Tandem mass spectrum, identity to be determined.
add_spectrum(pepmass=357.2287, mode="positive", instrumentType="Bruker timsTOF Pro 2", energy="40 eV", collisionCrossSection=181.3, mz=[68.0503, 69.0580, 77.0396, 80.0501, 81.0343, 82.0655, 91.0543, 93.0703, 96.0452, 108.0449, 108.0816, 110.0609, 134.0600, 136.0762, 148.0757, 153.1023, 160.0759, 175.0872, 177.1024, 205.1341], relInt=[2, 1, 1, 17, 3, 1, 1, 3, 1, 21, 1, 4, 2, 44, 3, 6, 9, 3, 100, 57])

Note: [M+H]+ assumed; M = 357.2287 - 1.0073 = 356.2214 Da.
33 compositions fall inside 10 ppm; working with C20H28N4O2 (+0.6 ppm; RDBE 9).
Fragment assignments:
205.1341 C12H17N2O+, loss of C8H12N2O
177.1024 C10H13N2O+, loss of C10H16N2O
160.0759 C10H10NO+, loss of C10H19N3O
153.1023 C8H13N2O+, loss of C12H16N2O
136.0762 C8H10NO+, loss of C12H19N3O
108.0449 C6H6NO+, loss of C14H23N3O
80.0501 C5H6N+, loss of C15H23N3O2
We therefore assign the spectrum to CCOc1cccc(CN2CCC(Oc3ccnc(CN(C)C)c3)C2)n1, a compound of formula C20H28N4O2.
